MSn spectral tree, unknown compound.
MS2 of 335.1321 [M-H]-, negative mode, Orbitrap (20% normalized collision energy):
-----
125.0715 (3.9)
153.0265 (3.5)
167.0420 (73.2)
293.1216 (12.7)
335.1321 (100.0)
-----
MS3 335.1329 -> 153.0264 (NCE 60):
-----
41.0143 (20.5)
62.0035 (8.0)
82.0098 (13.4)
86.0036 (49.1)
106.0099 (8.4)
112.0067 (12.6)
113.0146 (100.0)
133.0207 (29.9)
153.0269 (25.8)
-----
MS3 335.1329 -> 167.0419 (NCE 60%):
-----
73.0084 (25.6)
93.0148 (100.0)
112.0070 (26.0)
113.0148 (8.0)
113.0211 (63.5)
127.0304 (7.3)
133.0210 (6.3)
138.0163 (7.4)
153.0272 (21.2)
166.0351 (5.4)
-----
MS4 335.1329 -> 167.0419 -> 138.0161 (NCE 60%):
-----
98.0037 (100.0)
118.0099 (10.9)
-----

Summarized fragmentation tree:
C16H17F2N4O2- -(C9H14N2O2)-> C7H3F2N2-
C16H17F2N4O2- -(C8H12N2O2)-> C8H5F2N2- -(CH3N)-> C7H2F2N-
{"formula": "C16H18F2N4O2", "smiles": "CC(=O)N1CCC(NC(=O)Cn2cnc3cc(F)c(F)cc32)CC1"}
